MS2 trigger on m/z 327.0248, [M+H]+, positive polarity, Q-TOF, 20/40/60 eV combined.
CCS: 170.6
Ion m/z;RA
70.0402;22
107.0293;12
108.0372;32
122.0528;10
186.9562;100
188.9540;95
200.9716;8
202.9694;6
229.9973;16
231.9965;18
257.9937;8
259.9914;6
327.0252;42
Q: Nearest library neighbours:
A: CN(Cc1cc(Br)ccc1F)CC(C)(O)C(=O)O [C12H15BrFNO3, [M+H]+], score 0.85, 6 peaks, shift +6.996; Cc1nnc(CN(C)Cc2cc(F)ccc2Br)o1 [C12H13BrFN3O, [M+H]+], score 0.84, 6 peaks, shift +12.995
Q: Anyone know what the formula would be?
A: C12H12BrFN4O
Q: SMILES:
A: CC(C(=O)NCc1cc(Br)ccc1F)n1cncn1
